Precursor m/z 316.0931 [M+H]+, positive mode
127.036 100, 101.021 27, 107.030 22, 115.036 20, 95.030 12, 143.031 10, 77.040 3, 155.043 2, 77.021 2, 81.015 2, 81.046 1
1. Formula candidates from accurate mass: C13H15F2N3O2S (+1.6 ppm), C13H18FN3OS2 (-5.4 ppm), C14H14N5O2P (-8.5 ppm); 51 CHNOPSFCl formulas within 10 ppm
2. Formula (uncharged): C13H15F2N3O2S
3. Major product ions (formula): 127.036 C7H5F2+, 115.036 C6H5F2+
4. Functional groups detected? sulfonamide; benzene ring; pyrazole; aryl fluoride
5. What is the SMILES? Cc1cc(F)c(S(=O)(=O)N(C)CCn2cccn2)cc1F
6. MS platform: Bruker timsTOF Pro 2
7. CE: 60 eV
8. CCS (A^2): 164.1
